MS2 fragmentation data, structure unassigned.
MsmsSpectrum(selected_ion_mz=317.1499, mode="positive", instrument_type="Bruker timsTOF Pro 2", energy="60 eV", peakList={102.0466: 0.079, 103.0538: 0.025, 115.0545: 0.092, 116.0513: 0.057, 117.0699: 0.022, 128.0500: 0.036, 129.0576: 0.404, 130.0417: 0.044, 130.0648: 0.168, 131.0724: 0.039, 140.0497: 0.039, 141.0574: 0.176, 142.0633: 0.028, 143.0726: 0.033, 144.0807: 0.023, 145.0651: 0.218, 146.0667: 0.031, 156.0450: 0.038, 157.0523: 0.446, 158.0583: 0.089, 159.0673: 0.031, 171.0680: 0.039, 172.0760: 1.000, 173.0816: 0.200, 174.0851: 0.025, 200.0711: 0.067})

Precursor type [M+H]+; M(neutral) = 317.1499 - 1.0073 = 316.1426 Da.
Accurate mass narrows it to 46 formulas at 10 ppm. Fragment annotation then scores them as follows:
C8H22FN6O4P +0.6 ppm, 59%
C17H20N2O4 +1.0 ppm, 85%
C10H17FN8O3 +5.9 ppm, 76%
C8H25N6O3PS -6.4 ppm, 81%
C15H17FN6O -6.8 ppm, 78%
Final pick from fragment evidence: C17H20N2O4, at +1.0 ppm, RDBE 9.
Fragment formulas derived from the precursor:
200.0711 C12H10NO2+, loss of C5H11NO2
172.0760 C11H10NO+, loss of C6H11NO3
171.0680 C11H9NO+, loss of C6H12NO3
157.0523 C10H7NO+, loss of C7H14NO3
156.0450 C10H6NO+, loss of C7H15NO3
141.0574 C10H7N+, loss of C7H14NO4
140.0497 C10H6N+, loss of C7H15NO4
129.0576 C9H7N+, loss of C8H14NO4
128.0500 C9H6N+, loss of C8H15NO4
Hence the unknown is COc1ccc2cc(C(=O)NC(C(=O)O)C(C)C)c(C)nc2c1, corresponding to C17H20N2O4.
Any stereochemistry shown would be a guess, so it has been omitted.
